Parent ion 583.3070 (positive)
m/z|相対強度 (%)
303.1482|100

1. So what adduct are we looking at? [2M+Na]+
2. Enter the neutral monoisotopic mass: 280.1587
3. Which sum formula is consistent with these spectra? C15H21FN2O2
4. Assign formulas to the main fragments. 303.1482 C15H21FN2NaO2+
5. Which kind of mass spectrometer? Bruker timsTOF Pro 2
6. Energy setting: 20 eV
7. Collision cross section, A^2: 235.2
